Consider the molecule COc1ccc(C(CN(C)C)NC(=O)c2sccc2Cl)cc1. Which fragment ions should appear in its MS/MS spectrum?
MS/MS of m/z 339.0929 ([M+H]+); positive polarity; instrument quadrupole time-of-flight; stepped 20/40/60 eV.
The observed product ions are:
178.123 100 C11H16NO+
144.951 42 C5H2ClOS+
163.100 25
294.036 20 C14H13ClNO2S+
148.076 19 C9H10NO+
339.093 15 C16H20ClN2O2S+
147.104 8 C10H13N+
135.081 7 C9H11O+
121.065 7 C8H9O+
146.097 6 C10H12N+
105.070 4 C8H9+
120.081 4 C8H10N+
Collision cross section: 179.8
